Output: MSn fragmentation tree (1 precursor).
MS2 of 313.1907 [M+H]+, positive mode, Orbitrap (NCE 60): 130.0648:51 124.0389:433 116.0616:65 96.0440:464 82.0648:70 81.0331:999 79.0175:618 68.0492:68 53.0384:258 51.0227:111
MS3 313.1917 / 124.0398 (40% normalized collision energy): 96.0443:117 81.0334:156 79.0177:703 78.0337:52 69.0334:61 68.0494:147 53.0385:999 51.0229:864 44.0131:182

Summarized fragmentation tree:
C19H25N2O2+, minus C13H19N gives C6H6NO2+
{"formula": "C19H24N2O2", "smiles": "CCN(CC)Cc1ccc(C(=O)NC2Cc3ccccc3C2)o1"}
